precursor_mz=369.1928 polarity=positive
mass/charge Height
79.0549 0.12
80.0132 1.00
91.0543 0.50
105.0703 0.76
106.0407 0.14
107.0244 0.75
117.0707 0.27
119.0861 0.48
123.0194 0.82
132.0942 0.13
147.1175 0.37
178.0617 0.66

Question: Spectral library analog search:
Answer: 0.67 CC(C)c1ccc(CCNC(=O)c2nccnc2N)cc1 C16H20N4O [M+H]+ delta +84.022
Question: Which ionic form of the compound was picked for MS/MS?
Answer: [M+H]+
Question: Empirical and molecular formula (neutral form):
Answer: C20H24N4O3
Question: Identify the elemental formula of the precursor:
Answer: C20H25N4O3+
Question: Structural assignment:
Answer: n1(CC)cc(C#N)c(=O)n(CC(=O)NCCc2ccc(C(C)C)cc2)c1=O
Question: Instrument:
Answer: Bruker timsTOF Pro 2
Question: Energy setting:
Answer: 60 eV
Question: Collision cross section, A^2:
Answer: 188.0
